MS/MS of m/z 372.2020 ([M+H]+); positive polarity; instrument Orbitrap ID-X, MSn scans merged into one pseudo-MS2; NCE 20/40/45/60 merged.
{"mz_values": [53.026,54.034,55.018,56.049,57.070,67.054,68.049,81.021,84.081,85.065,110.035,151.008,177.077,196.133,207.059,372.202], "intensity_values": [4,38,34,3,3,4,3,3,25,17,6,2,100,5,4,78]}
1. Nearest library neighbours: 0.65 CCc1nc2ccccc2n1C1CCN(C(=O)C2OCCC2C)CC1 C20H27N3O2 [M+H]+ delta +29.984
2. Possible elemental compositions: C14H25F4N5O2 (+0.8 ppm), C19H28ClF2N3 (+2.0 ppm), C19H25N5O3 (-2.7 ppm), C13H30ClN5O5 (+3.2 ppm); 25 CHNOPSFCl formulas within 5 ppm
3. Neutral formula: C19H25N5O3
4. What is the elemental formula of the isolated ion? C19H26N5O3+
5. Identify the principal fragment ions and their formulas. 196.133 C11H18NO2+; 177.077 C8H9N4O+; 85.065 C5H9O+; 84.081 C5H10N+; 67.054 C5H7+; 55.018 C3H3O+; 54.034 C3H4N+; 53.026 C3H3N+
6. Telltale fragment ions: 57.070 = butyl cation
7. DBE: 10
8. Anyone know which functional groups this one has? amide, pyrrolidine
9. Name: 3-[({3-cyclopropyl-[1,2,4]triazolo[4,3-b]pyridazin-6-yl}oxy)methyl]-1-(oxane-2-carbonyl)pyrrolidine
10. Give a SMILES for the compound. O=C(C1CCCCO1)N1CCC(COc2ccc3nnc(C4CC4)n3n2)C1
